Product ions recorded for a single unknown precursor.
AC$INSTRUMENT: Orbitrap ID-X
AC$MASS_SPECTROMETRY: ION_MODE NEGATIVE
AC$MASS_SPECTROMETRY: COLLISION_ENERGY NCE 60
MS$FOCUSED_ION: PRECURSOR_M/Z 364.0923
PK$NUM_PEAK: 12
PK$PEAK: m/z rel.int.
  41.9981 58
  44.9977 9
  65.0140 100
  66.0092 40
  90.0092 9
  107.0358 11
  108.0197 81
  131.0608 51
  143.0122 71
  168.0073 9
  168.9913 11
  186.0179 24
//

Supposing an [M+HCOO]- ion, M works out to 364.0923 - 44.9982 = 319.0941 Da.
formula_candidates=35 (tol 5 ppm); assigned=C13H14ClN7O; error=-2.3 ppm; rdbe=10
Explained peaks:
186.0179 C5H5ClN5O-, loss of C9H10N2O2
168.9913 C5H2ClN4O-, loss of C9H13N3O2
168.0073 C5H3ClN5-, loss of C9H12N2O3
143.0122 C4H4ClN4-, loss of C10H11N3O3
131.0608 C8H7N2-, loss of C6H8ClN5O3
107.0358 C4H3N4-, loss of C10H12ClN3O3
90.0092 C4N3-, loss of C10H15ClN4O3
66.0092 C2N3-, loss of C12H15ClN4O3
41.9981 CNO-, loss of C13H15ClN6O2; cyanate
Putative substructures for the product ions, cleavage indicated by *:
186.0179 *NC(=O)c1nc(Cl)c(N)nc1N
168.9913 *C(=O)c1nc(Cl)c(N)nc1N
143.0122 *c1nc(Cl)c(N)nc1N
131.0608 *C(N)=NCc1ccccc1
Answer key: Benzamil (C13H14ClN7O); SMILES NC(=NCc1ccccc1)NC(=O)c1nc(Cl)c(N)nc1N
Record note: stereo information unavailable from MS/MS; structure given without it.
